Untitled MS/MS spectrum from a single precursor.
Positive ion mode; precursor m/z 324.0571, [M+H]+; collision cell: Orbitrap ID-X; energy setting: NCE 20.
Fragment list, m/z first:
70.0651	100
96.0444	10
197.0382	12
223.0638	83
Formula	C14H14ClN3O2S
Groups	urea, benzene ring, pyrrolidine, thiazole, aryl chloride
Smiles	O=C(Nc1ccccc1Cl)N1CCC(Oc2nccs2)C1
